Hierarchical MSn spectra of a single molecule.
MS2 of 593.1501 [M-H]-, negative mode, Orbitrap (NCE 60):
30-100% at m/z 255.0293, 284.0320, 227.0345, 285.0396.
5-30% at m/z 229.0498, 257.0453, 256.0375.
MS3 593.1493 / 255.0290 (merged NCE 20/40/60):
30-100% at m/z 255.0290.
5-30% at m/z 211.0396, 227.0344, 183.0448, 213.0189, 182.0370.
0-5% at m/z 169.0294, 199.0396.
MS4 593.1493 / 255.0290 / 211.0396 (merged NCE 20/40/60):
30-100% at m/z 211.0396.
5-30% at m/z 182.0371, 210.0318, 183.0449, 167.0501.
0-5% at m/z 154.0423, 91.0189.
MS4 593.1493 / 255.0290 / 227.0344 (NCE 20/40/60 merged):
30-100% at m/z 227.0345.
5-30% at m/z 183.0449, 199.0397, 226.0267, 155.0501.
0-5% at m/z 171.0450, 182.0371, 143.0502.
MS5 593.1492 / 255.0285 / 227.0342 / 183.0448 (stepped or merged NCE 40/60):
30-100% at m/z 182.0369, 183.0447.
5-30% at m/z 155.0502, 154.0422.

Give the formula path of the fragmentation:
C27H29O15-, minus C13H22O10 gives C14H7O5-, minus CO2 gives C13H7O3-
C27H29O15-, minus C13H22O10 gives C14H7O5-, minus CO gives C13H7O4-, minus CO2 gives C12H7O2-
FORMULA	C27H30O15
SMILES	CC1OC(OCC2OC(Oc3c(-c4ccc(O)cc4)oc4cc(O)cc(O)c4c3=O)C(O)C(O)C2O)C(O)C(O)C1O
NAME	Nicotiflorin
